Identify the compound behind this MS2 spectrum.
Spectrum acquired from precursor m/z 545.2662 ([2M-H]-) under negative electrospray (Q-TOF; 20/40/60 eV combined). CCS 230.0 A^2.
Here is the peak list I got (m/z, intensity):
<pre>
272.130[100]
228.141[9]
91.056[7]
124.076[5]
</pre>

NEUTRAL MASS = 273.1365
PRECURSOR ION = C32H37N2O6-
FRAGMENTS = 272.130 C16H18NO3-, 228.141 C15H18NO-, 91.056 C7H7-
FORMULA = C16H19NO3
RDBE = 8
GROUPS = carboxylic acid; amide; benzene ring
SMILES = c1(C(=O)O)cccc(CCNC(=O)C2CC2C2CC2)c1
